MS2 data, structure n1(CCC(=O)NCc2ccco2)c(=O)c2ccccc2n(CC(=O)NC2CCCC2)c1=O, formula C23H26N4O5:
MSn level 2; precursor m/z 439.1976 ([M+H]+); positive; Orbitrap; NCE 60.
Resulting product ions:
abundant (30-100%): 81.033 [C5H5O+], 203.045 [C10H7N2O3+], 175.050 [C9H7N2O2+], 132.044 [C8H6NO+]. less abundant (5-30%): 202.061 [C10H8N3O2+], 53.038 [C4H5+], 150.055 [C8H8NO2+], 86.096 [C5H12N+], 110.060 [C6H8NO+], 163.050 [C8H7N2O2+], 255.076 [C14H11N2O3+], 212.071.
